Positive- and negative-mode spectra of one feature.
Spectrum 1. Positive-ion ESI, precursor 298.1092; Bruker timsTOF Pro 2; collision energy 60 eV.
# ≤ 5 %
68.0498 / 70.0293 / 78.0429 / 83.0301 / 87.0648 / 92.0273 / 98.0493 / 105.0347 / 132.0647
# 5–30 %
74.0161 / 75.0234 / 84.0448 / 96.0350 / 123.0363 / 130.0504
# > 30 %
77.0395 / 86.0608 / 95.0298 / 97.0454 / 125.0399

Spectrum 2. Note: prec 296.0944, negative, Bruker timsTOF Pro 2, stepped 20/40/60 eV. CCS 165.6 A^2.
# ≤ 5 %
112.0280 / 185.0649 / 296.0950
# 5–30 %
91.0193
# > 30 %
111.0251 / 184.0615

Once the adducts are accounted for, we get 297.1019 from 298.1092 as [M+H]+, 297.1017 from 296.0944 as [M-H]-.
Q: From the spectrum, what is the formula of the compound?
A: C14H16FNO5
Q: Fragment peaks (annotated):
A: from the [M+H]+ precursor, 125.0399 C7H6FO+, 97.0454 C6H6F+, 95.0298 C6H4F+, 86.0608 C4H8NO+, 75.0234 C6H3+
Q: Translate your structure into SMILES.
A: O=C(O)C1CN(C(=O)CCOc2ccccc2F)CCO1
